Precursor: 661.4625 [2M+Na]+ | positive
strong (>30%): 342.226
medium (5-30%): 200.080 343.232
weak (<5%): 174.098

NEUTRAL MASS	319.2372
FORMULA	C17H29N5O
GROUPS	tertiary amine, urea, pyridine, piperidine
SMILES	CCN1CCCC(CNC(=O)NCc2cccc(N(C)C)n2)C1
INSTRUMENT	Bruker timsTOF Pro 2
COLLISION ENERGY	stepped 20/40/60 eV
CCS	256.9
